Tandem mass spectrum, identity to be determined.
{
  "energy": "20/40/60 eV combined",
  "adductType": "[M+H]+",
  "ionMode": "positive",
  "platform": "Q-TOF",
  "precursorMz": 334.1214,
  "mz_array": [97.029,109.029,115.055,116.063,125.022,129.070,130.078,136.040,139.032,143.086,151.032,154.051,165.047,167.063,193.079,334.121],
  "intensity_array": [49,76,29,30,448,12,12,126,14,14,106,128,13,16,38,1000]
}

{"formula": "C18H20ClNO3", "smiles": "CC1(C)C(c2ccc(Cl)cc2)CCN1Cc1ccoc1C(=O)O"}
